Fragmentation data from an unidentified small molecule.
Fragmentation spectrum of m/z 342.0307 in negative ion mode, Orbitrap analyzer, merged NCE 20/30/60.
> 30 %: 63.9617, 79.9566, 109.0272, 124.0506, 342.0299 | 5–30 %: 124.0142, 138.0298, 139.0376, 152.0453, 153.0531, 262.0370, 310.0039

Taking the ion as [M-H]-, the neutral mass is 342.0307 + 1.0073 = 343.0380 Da.
Q: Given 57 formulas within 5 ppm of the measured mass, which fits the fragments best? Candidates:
C14H9N5O4S +1.3 ppm, 92%
C11H10FN5O5S -2.0 ppm, 92%
C10H16F2N3O2PS2 -2.9 ppm, 90%
C13H14ClN3O4S -4.0 ppm, 100%
C13H14ClN3O4S accounts for the largest share of fragment intensity and is selected (-4.0 ppm, RDBE 8).
Fragments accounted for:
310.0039 C12H9ClN3O3S-, loss of methanol (CH4O)
153.0531 C6H7N3O2-, loss of C7H6ClO2S
139.0376 C5H5N3O2-, loss of C8H8ClO2S
124.0506 C5H6N3O-, loss of C8H7ClO3S
109.0272 C4H3N3O-, loss of C9H10ClO3S
79.9566 O3S-, loss of C13H13ClN3O
63.9617 O2S-, loss of C13H13ClN3O2
Annotation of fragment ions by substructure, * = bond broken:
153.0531 *Nc1cnc(OC)nc1OC
ID: COc1ncc(NS(=O)(=O)Cc2cccc(Cl)c2)c(OC)n1  FORMULA: C13H14ClN3O4S
